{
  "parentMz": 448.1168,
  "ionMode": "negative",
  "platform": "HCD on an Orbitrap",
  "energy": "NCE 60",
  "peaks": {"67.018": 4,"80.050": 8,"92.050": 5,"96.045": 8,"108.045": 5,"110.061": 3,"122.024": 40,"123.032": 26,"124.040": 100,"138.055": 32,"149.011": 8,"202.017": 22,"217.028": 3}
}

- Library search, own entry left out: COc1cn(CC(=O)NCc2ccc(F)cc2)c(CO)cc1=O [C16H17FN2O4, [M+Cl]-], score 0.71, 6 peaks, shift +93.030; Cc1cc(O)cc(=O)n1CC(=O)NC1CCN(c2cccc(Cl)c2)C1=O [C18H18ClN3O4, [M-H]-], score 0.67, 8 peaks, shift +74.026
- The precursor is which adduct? [M-H]-
- Neutral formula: C20H23N3O7S
- Main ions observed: 202.017 C7H8NO4S-, 138.055 C7H8NO2-, 124.040 C6H6NO2-, 123.032 C6H5NO2-, 122.024 C6H4NO2-
- Write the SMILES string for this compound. COC(=O)c1cc(S(=O)(=O)N2CCCC2C(=O)Nc2ccc3c(c2)OCCO3)cn1C
